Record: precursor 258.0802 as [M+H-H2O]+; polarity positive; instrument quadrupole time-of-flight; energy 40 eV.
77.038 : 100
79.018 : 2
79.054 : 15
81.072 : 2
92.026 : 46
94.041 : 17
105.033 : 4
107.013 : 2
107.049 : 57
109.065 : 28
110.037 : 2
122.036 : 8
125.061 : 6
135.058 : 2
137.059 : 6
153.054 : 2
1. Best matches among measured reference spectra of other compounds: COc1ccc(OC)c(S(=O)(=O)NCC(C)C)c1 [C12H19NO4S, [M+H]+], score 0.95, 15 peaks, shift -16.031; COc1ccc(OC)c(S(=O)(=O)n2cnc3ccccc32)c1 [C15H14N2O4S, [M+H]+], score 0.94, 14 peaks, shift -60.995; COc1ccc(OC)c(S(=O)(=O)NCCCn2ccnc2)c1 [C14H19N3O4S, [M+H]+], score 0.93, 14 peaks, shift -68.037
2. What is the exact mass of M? 275.0827
3. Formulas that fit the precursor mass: C8H18FNO6S (-1.4 ppm), C11H17NO5S (+2.7 ppm), C9H14ClF4N3 (+8.2 ppm); 30 CHNOPSFCl formulas within 10 ppm
4. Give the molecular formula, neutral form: C11H17NO5S
5. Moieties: alcohol; methoxy; sulfonamide; benzene ring
6. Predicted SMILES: COc1ccc(OC)c(S(=O)(=O)NCCCO)c1
7. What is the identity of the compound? N-(3-hydroxypropyl)-2,5-dimethoxybenzene-1-sulfonamide
